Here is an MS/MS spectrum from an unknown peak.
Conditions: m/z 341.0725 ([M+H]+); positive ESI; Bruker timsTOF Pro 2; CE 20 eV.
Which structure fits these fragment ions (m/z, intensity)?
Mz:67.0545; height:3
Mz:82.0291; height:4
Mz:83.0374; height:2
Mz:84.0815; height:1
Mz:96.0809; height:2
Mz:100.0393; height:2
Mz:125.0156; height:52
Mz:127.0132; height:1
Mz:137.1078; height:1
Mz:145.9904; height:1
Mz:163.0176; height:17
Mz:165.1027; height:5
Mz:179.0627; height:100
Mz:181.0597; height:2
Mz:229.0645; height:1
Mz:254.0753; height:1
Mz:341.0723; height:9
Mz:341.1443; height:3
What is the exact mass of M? 340.0648
Can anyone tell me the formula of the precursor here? C15H18ClN2O3S+
Formula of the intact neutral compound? C15H17ClN2O3S
Title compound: N-[(4-chlorophenyl)(cyclobutyl)methyl]-1-(1,2-oxazol-5-yl)methanesulfonamide
Write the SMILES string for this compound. O=S(=O)(Cc1ccno1)NC(c1ccc(Cl)cc1)C1CCC1
